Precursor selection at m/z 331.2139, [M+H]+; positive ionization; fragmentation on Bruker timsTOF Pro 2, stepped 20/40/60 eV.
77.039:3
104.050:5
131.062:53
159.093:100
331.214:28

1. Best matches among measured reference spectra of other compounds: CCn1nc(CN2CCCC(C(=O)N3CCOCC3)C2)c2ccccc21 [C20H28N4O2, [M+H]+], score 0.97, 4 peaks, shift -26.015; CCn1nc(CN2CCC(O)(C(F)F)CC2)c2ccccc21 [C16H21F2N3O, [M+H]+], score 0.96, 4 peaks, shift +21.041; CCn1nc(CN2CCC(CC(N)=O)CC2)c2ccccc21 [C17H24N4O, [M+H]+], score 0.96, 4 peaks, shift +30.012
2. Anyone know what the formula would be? C18H26N4O2
3. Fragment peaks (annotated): 159.093 C10H11N2+; 131.062 C8H7N2+; 77.039 C6H5+
4. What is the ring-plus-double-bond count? 8
5. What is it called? 2-{1-[(1-ethyl-1H-indazol-3-yl)methyl]-3-hydroxypiperidin-3-yl}-N-methylacetamide
6. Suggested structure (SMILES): CCn1nc(CN2CCCC(O)(CC(=O)NC)C2)c2ccccc21
